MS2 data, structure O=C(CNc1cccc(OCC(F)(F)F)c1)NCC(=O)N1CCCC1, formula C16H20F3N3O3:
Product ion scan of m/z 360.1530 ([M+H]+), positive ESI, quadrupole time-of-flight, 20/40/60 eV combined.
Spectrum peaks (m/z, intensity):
High:
129.103 204.064 72.081
Mid:
360.153 121.053 93.058
Low:
169.097 289.079 261.085 176.044
